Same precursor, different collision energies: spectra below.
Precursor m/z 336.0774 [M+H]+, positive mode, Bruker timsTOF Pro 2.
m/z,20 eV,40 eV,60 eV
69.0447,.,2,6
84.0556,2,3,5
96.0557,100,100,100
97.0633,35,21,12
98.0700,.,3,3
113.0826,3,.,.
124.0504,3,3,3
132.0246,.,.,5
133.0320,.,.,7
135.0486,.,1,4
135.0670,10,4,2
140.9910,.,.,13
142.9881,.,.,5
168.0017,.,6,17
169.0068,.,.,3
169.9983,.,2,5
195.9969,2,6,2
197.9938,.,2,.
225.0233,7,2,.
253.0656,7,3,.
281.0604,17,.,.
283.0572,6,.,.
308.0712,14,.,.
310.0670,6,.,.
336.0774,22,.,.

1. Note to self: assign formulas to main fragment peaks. 96.0557 C4H6N3+
2. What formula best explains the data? C13H11ClFN7O
3. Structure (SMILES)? Cn1ncnc1CNC(=O)c1cn(-c2cccc(Cl)c2F)nn1
